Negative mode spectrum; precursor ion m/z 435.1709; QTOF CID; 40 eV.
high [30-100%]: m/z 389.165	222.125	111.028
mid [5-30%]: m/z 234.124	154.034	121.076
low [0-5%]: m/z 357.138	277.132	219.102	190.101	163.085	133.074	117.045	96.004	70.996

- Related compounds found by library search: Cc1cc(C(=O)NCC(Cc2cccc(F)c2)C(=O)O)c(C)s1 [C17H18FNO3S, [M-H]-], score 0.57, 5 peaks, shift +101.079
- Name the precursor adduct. [M+HCOO]-
- Formula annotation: C19H26N4O3S
- Fragment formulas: 389.165 C19H25N4O3S-; 222.125 C11H16N3O2-; 111.028 C6H7S-
- how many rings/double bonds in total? 9
- Structure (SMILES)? COCCN1C(=O)CC(CNC(=O)c2csc(C)c2C)C1c1cnn(C)c1
